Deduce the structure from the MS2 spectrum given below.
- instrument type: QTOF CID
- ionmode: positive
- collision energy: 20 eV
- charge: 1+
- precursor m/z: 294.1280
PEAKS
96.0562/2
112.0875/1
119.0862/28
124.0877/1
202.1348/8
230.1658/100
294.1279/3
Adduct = [M+H]+
Precursor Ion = C14H20N3O2S+
Formula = C14H19N3O2S
Groups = benzene ring
Smiles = CCn1c(C)nnc1S(=O)(=O)Cc1cc(C)ccc1C
Name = 3-[(2,5-dimethylphenyl)methanesulfonyl]-4-ethyl-5-methyl-4H-1,2,4-triazole
